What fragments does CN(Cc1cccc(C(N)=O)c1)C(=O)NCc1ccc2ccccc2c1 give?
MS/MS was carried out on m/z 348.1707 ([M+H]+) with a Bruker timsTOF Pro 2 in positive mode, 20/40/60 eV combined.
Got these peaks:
BIG PEAKS, over 30%: [141.0704 [C11H9+]]
MID-SIZE PEAKS, 5 to 30%: [115.0546	134.0602 [C8H8NO+]]
SMALL PEAKS, up to 5%: [119.0496 [C8H7O+]	331.1434 [C21H19N2O2+]]
Ion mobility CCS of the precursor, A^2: 183.7
